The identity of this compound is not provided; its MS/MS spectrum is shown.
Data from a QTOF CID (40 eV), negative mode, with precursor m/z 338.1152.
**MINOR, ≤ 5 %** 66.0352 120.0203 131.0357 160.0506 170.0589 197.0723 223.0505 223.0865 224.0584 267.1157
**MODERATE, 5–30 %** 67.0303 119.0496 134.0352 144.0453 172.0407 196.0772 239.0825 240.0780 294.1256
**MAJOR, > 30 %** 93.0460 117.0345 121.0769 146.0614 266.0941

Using [M-H]-, the arithmetic 338.1152 + 1.0073 gives 339.1225 Da for M.
Filtering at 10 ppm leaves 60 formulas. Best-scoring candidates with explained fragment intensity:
C11H17N9O2S -0.3 ppm, 99%
C18H17N3O4 +1.7 ppm, 100%
C13H18ClN7O2 +4.2 ppm, 98%
C12H18N7O3P +4.7 ppm, 99%
C11H14FN9O3 +6.2 ppm, 99%
Top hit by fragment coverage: C18H17N3O4 [+1.7 ppm, RDBE 12]
Annotated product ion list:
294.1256 C17H16N3O2-, loss of carbon dioxide (CO2)
266.0941 C15H12N3O2-, loss of C3H4O2
172.0407 C10H6NO2-, loss of C8H10N2O2
146.0614 C9H8NO-, loss of C9H8N2O3
144.0453 C9H6NO-, loss of C9H10N2O3
121.0769 C7H9N2-, loss of C11H7NO4
119.0496 C8H7O-, loss of C10H9N3O3
117.0345 C8H5O-, loss of C10H11N3O3
93.0460 C5H5N2-, loss of C13H11NO4
Structural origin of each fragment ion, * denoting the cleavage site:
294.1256 *c1oc2ccccc2c1CNC(=O)c1cnn(C2CCC2)c1
146.0614 *NCc1c(*)oc2ccccc12
144.0453 *NCc1c(*)oc2ccccc12
121.0769 *c1cnn(C2CCC2)c1
Verdict: 3-{[(1-cyclobutyl-1H-pyrazol-4-yl)formamido]methyl}-1-benzofuran-2-carboxylic acid, formula C18H17N3O4, SMILES c1cccc2oc(C(=O)O)c(CNC(=O)c3cnn(C4CCC4)c3)c12.
